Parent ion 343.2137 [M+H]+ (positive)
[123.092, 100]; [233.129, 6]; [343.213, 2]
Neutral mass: 342.2056
Possible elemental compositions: C19H26N4O2 (+2.5 ppm), C9H27FN10OS (-2.9 ppm), C13H28F2N4O4 (-4.2 ppm); 33 CHNOPSFCl formulas within 10 ppm
Molecular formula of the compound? C19H26N4O2
Deduced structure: CCc1nn(C)cc1CN1CCCC1C(=O)Nc1ccc(OC)cc1
Which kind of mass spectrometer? Bruker timsTOF Pro 2
Energy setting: 20 eV
CCS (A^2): 188.2
